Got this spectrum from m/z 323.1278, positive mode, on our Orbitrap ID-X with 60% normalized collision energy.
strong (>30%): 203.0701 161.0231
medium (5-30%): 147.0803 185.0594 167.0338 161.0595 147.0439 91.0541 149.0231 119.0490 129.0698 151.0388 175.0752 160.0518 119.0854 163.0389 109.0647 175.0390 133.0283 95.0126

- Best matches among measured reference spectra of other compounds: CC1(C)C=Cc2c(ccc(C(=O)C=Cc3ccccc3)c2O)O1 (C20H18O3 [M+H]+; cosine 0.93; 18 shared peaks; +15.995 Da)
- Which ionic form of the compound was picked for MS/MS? [M+H]+
- Which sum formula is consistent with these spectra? C20H18O4
- Give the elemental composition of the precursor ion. C20H19O4+
- NP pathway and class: Shikimates and Phenylpropanoids / Flavonoids
- Identify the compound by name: Isobavachromene
- What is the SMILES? CC1(C)C=Cc2c(ccc(C(=O)C=Cc3ccc(O)cc3)c2O)O1
- What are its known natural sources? Dorstenia poinsettifolia, Dorstenia barteri, Dorstenia mannii, among others
